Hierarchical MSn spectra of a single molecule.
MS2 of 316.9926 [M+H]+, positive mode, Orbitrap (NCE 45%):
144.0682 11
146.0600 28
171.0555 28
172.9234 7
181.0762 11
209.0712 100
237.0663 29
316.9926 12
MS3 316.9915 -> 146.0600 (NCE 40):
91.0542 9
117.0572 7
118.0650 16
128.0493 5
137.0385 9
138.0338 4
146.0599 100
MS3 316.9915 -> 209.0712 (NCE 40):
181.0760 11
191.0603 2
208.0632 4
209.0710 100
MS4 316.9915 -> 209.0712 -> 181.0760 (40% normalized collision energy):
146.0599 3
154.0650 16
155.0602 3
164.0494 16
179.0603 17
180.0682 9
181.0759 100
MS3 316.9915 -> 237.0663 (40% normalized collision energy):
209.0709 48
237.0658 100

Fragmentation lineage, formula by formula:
C14H10BrN2O2+ -(CHBrO)-> C13H9N2O+ -(CO)-> C12H9N2+
C14H10BrN2O2+ -(BrH)-> C14H9N2O2+
Anyone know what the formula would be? C14H9BrN2O2. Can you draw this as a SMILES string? O=C(Nc1cccc2ncccc12)c1ccc(Br)o1. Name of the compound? 5-bromo-N-(5-quinolinyl)-2-furamide.
